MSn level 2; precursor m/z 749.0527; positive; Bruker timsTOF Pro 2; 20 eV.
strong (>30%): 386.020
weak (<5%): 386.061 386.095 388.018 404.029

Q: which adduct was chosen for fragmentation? [2M+Na]+
From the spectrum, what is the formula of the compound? C15H13ClF3NO2S
